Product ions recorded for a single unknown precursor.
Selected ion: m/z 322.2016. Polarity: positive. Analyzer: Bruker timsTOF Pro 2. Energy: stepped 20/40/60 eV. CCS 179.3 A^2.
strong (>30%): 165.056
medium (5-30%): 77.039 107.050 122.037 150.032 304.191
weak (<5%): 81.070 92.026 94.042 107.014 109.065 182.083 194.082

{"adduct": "[M+H]+", "formula": "C18H27NO4", "smiles": "COc1ccc(OC)c(C(=O)NCC(C)(O)C2CCCCC2)c1", "name": "N-(2-cyclohexyl-2-hydroxypropyl)-2,5-dimethoxybenzamide"}
